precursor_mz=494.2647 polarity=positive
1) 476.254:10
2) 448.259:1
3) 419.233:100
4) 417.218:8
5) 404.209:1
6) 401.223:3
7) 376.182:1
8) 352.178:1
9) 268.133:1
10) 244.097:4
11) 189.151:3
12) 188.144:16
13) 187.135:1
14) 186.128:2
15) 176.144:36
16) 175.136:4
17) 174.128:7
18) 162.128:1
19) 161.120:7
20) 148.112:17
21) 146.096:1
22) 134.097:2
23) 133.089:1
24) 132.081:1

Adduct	[M+H]+
Neutral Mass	493.2577
Formula	C28H35N3O5
Fragments	476.254 C28H34N3O4+; 419.233 C26H31N2O3+; 417.218 C26H29N2O3+; 188.144 C13H18N+; 176.144 C12H18N+; 175.136 C12H17N+; 174.128 C12H16N+; 148.112 C10H14N+
Neutral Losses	H2O (water) to 476.254
Rdbe	13
Smiles	C12CC34C(=O)N(C)C1(CN3CCC4(C)O)CC1(C(=O)Nc3c1ccc1c3OC=CC(C)(C)O1)C2(C)C
Name	Paraherquamide
Instrument	Orbitrap ID-X
Collision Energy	45% (normalized)
